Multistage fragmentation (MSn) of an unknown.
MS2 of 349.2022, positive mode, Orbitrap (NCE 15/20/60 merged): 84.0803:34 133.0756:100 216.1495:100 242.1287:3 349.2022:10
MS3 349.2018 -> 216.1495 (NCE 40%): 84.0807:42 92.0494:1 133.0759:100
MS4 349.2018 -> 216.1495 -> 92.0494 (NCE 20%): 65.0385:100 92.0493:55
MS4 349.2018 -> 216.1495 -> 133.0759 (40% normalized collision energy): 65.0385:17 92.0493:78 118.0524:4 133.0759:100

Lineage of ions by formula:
C21H25N4O+ -(C8H7NO)-> C13H18N3+ -(C7H12N2)-> C6H6N+
C21H25N4O+ -(C8H7NO)-> C13H18N3+ -(C5H9N)-> C8H9N2+
1. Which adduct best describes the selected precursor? [M+H]+
2. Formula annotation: C21H24N4O
3. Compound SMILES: Cn1c(C2CCCCN2C(=O)NCc2ccccc2)nc2ccccc21
